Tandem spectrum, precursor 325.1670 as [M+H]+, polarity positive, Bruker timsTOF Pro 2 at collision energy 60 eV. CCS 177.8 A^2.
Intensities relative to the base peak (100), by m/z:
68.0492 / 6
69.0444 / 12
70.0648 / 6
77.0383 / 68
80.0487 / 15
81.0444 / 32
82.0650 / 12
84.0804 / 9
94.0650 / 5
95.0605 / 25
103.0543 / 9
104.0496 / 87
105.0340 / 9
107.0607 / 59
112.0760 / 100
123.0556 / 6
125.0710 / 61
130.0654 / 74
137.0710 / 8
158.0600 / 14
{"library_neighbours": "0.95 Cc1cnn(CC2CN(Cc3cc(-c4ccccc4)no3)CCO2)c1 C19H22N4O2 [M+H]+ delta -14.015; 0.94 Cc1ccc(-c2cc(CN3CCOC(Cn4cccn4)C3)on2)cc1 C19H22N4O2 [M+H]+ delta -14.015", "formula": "C18H20N4O2", "fragments": "130.0654 C9H8N+; 125.0710 C6H9N2O+; 112.0760 C6H10NO+; 107.0607 C6H7N2+; 77.0383 C6H5+", "diagnostic_ions": "77.0383 = phenyl", "smiles": "c1ccc(-c2cc(CN3CCOC(Cn4cccn4)C3)on2)cc1", "name": "4-[(3-phenyl-1,2-oxazol-5-yl)methyl]-2-[(1H-pyrazol-1-yl)methyl]morpholine"}
